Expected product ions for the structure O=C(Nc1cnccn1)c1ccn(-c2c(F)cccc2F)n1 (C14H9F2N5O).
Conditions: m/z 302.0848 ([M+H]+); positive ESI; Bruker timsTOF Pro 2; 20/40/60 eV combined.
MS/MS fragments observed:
302.0859; 1000 / 207.0373; 867 / 179.0423; 179 / 139.0235; 152 / 152.0313; 134
113.0202; 133 / 181.0580; 125 / 122.0355; 114 / 97.0404; 103 / 134.0405; 51
154.0470; 39 / 141.0313; 33 / 127.0363; 33
